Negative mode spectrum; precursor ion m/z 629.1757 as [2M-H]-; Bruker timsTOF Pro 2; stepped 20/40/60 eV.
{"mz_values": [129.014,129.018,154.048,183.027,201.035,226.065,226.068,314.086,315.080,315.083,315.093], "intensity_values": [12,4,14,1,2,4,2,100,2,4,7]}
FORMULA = C14H15F2NO5
SMILES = C(=O)(O)C1CN(C(=O)C(C)Oc2ccc(F)c(F)c2)CCO1
NAME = 4-[2-(3,4-difluorophenoxy)propanoyl]morpholine-2-carboxylic acid
